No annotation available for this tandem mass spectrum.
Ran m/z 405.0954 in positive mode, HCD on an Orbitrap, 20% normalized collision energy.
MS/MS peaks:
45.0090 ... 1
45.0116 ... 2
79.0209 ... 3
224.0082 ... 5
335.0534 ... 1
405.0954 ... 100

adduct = [M+Na]+
formula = C21H18O7
smiles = CC1=CC(CC2(C)OC2COc2c3occc3cc3ccc(=O)oc23)OC1=O
name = 2',3'-Epoxyindicolactone
